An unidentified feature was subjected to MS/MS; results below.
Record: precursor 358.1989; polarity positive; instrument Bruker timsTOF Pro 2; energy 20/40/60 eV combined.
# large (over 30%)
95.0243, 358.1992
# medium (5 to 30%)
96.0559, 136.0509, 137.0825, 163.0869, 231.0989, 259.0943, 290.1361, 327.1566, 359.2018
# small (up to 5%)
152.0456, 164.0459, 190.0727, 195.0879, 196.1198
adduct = [M+H]+
formula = C17H23N7O2
smiles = CNC(=O)C1Cn2c(C)nnc2CN1C(=O)c1ccnn1C1CCCC1
